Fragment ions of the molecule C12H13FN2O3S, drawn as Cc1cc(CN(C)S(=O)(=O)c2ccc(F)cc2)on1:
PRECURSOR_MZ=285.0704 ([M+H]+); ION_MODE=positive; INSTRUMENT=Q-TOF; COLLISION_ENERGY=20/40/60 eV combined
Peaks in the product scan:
+++ [>30%]: 95.030 [C6H4F+] / 158.991 [C6H4FO2S+] / 202.034 [C8H9FNO2S+]
++ [5-30%]: 285.071 [C12H14FN2O3S+] / 96.045 [C5H6NO+] / 75.023 [C6H3+] / 125.072 / 74.016 / 244.044 / 123.036
+ [<5%]: 192.082
